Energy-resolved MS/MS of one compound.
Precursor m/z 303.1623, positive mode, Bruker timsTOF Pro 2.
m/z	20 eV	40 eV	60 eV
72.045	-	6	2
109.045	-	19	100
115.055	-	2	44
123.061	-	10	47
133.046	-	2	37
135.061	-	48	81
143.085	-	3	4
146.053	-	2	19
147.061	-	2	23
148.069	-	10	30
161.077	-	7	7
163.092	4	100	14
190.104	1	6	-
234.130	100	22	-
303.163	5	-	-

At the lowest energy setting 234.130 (C14H17FNO+) is the base peak; at the highest, 109.045 (C7H6F+) is.
PRECURSOR_TYPE:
[M+H]+
Which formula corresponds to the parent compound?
C16H19FN4O
Deduced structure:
CC1Cc2cc(F)ccc2C(C)N1C(=O)CCn1ccnn1
